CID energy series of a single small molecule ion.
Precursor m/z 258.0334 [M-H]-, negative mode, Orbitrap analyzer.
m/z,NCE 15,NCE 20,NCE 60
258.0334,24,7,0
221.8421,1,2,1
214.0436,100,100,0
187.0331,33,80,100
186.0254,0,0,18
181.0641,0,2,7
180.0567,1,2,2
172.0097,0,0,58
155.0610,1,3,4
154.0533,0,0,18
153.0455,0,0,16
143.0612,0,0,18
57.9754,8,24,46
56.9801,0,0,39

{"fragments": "214.0436 C11H8N3S-; 186.0254 C10H6N2S-; 143.0612 C9H7N2-", "formula": "C12H9N3O2S", "smiles": "O=C([O-])C[n+]1c(-c2cscn2)[nH]c2ccccc21"}
